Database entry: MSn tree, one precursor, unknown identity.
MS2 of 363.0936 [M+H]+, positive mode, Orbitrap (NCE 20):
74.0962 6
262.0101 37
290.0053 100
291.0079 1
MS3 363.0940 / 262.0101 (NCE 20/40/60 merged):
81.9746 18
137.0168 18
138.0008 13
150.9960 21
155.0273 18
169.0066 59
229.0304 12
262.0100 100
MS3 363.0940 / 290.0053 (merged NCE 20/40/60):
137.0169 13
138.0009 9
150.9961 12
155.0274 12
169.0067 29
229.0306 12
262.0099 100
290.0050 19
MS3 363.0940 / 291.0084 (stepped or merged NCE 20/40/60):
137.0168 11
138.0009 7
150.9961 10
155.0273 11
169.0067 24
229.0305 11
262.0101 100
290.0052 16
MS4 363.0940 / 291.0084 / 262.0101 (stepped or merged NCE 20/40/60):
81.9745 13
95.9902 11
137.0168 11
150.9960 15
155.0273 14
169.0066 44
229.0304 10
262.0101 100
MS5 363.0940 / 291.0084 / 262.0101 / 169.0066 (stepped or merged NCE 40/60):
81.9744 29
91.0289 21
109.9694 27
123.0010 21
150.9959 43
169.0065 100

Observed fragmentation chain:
C16H19N4O2S2+, minus C5H11NO gives C11H8N3OS2+
C16H19N4O2S2+, minus C4H11N gives C12H8N3O2S2+
Question: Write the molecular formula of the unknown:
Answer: C16H18N4O2S2
Question: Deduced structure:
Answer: CCN(CC)C(=O)Cn1nc(-c2cccs2)c2sc(C)nc2c1=O
